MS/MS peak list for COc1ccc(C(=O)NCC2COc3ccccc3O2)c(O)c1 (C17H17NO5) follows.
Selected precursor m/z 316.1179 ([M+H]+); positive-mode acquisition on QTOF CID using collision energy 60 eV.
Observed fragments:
S (over 30%)	95.0495 [C6H7O+],108.0211 [C6H4O2+],151.0397 [C8H7O3+]
M (5 to 30%)	65.0389 [C5H5+],80.0258 [C5H4O+],123.0449 [C7H7O2+]
W (up to 5%)	77.0385 [C6H5+],91.0542 [C7H7+],93.0337 [C6H5O+],103.0545 [C8H7+],121.0291 [C7H5O2+],136.0165
CCS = 169.8
